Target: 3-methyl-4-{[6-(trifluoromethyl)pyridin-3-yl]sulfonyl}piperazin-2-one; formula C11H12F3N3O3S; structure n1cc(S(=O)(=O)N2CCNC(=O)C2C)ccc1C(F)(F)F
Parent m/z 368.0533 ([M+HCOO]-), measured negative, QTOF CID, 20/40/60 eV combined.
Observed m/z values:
|m/z (Th)|rel_int|
|-----|-----|
|146.022|895|
|162.018|40|
|209.984|999|
|322.048|214|
Collision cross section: 170.1
